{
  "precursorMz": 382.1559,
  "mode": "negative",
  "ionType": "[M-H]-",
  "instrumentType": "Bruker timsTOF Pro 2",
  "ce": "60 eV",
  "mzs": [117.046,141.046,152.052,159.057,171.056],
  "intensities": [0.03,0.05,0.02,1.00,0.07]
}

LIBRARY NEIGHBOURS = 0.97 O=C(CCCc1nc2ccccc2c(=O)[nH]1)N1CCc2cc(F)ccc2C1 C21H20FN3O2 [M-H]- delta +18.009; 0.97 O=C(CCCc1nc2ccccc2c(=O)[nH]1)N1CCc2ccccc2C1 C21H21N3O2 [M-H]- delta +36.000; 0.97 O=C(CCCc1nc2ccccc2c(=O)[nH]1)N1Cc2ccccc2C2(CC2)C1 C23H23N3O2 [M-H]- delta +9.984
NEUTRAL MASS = 383.1645
CANDIDATE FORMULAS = C17H31Cl2NO4 (+0.4 ppm), C21H22FN3O3 (-3.5 ppm), C13H26ClF4N3O3 (+8.6 ppm); 84 CHNOPSFCl formulas within 10 ppm
FORMULA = C21H22FN3O3
FRAGMENTS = 171.056 C10H7N2O-, 159.057 C9H7N2O-, 141.046 C9H5N2-
RDBE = 12
GROUPS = amide; methoxy; benzene ring; pyrimidine; aryl fluoride
SMILES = COc1ccc(CN(C)C(=O)CCCc2nc3ccccc3c(=O)[nH]2)cc1F
NAME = N-[(3-fluoro-4-methoxyphenyl)methyl]-N-methyl-4-(4-oxo-3,4-dihydroquinazolin-2-yl)butanamide
